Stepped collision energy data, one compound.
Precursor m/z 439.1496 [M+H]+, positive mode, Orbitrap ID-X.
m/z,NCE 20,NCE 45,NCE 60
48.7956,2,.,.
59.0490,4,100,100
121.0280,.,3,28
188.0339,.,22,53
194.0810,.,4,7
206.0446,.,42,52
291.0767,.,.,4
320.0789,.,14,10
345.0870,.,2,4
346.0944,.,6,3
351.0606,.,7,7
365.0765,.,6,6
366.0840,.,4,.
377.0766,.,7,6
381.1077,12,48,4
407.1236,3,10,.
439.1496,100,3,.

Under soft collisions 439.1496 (C23H23N2O7+) leads; under hard collisions 59.0490 (C3H7O+) leads.
List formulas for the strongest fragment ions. 381.1077 C20H17N2O6+, 320.0789 C18H12N2O4+, 121.0280 C7H5O2+, 59.0490 C3H7O+. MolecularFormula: C23H22N2O7. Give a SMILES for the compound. COCCn1c(-c2cc(OC)c(OC)c(OC)c2)nc2oc3ccccc3c(=O)c2c1=O.
